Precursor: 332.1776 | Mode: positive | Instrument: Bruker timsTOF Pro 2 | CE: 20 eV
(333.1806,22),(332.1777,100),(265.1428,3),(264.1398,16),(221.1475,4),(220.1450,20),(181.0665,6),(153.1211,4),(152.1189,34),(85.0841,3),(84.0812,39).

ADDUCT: [M+H]+
FORMULA: C18H22FN3O2
FRAGMENTS: 264.1398 C15H19FNO2+, 181.0665 C10H10FO2+, 84.0812 C5H10N+
SMILES: O=C(CCCOc1ccccc1F)N1CCCC(n2cccn2)C1
